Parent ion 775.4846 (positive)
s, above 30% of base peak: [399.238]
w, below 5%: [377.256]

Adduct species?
[2M+Na]+
Provide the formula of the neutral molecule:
C20H32N4O3
Major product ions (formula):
399.238 C20H32N4NaO3+
Which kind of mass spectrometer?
Bruker timsTOF Pro 2
Energy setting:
stepped 20/40/60 eV
CCS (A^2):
284.4
